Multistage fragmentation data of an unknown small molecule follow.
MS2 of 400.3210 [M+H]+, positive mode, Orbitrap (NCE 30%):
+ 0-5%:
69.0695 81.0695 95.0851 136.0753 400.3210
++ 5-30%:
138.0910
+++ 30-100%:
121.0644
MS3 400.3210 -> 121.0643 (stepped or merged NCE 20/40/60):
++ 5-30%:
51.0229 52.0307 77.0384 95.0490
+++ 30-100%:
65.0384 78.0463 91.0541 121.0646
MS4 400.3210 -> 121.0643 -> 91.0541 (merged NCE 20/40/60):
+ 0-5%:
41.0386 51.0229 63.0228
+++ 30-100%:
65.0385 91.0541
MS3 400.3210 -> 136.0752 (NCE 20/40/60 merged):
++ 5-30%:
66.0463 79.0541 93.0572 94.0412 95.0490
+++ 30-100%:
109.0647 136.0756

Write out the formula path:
C26H42NO2+ -(C18H33NO)-> C8H9O+ -(CH2O)-> C7H7+
C26H42NO2+ -(C18H32O)-> C8H10NO+
Molecular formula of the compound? C26H41NO2. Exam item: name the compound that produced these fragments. (9Z,12Z)-N-(3-Methoxybenzyl)Octadeca-9,12-Dienamide. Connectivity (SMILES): CCCCCC=CCC=CCCCCCCCC(=O)NCc1cccc(OC)c1.
